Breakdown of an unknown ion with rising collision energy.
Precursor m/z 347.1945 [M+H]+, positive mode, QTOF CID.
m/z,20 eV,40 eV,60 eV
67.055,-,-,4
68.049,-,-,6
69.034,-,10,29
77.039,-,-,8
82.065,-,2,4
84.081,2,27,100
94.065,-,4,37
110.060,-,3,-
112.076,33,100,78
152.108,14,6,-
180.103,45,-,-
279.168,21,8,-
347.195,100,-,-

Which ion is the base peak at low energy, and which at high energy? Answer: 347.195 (C17H26F3N2O2+) and 84.081 (C5H10N+), respectively.
Question: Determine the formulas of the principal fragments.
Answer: 279.168 C13H22F3N2O+, 180.103 C10H14NO2+, 112.076 C6H10NO+, 94.065 C6H8N+, 84.081 C5H10N+, 69.034 C4H5O+
Question: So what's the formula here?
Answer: C17H25F3N2O2
Question: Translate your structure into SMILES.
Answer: C(=O)(C1CCN(C(=O)C2CC2)CC1)N(CC1CCC1)CC(F)(F)F
